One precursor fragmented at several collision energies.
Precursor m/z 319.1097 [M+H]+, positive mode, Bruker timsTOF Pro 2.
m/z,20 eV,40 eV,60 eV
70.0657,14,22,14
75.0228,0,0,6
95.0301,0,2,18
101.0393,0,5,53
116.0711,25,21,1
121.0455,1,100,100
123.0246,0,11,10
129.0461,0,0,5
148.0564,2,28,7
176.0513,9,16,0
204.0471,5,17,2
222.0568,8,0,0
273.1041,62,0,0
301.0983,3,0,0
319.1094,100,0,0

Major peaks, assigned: 273.1041 C15H14FN2O2+; 204.0471 C11H7FNO2+; 176.0513 C10H7FNO+; 148.0564 C9H7FN+; 116.0711 C5H10NO2+; 95.0301 C6H4F+; 70.0657 C4H8N+. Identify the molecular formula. C16H15FN2O4. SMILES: O=C(O)C1CCCN1C(=O)Cc1coc(-c2ccc(F)cc2)n1.
